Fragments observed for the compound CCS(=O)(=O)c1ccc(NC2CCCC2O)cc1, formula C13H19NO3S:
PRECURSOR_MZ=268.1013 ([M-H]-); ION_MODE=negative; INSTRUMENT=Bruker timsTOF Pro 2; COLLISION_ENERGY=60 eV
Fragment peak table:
[91.042, 999] [92.051, 80][C6H6N-] [102.035, 72][C7H4N-] [104.049, 77][C7H6N-] [107.037, 274] [107.040, 199] [132.046, 91] [146.059, 87][C9H8NO-]
Ion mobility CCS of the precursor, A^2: 164.5
